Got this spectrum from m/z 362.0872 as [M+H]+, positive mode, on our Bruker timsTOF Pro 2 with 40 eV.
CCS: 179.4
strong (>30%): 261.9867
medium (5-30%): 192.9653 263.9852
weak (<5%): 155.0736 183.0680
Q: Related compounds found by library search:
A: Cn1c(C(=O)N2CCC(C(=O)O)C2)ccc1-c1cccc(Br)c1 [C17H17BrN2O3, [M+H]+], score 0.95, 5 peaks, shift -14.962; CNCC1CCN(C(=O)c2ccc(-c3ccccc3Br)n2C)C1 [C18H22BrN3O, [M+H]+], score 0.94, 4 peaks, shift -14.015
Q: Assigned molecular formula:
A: C17H20BrN3O
Q: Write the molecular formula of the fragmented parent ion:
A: C17H21BrN3O+
Q: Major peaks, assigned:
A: 261.9867 C12H9BrNO+; 183.0680 C12H9NO+
Q: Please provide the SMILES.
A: C(N)C1CCN(C(=O)c2ccc(-c3ccccc3Br)n2C)C1
